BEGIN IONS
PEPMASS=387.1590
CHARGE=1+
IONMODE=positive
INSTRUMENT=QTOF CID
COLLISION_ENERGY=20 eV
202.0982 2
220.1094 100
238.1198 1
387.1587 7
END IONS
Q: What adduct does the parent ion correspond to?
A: [M+H]+
Q: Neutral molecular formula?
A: C20H23ClN4O2
Q: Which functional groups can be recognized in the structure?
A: amide, benzene ring, pyrazole, aryl chloride
Q: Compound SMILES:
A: CC(=O)NCC1CCn2ncc(C(=O)NC3CC3c3ccc(Cl)cc3)c2C1
